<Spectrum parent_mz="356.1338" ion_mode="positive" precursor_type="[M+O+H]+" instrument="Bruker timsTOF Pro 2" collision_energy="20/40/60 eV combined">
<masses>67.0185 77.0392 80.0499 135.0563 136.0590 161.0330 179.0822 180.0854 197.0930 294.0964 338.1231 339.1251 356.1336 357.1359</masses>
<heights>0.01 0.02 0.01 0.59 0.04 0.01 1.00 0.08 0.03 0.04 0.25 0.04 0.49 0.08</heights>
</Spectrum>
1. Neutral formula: C17H17N5O3
2. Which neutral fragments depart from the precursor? H2O (water) to 338.1231
3. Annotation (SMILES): Cn1ncc2c(O)c(C(=O)N3CCC(Oc4ccccn4)C3)cnc21
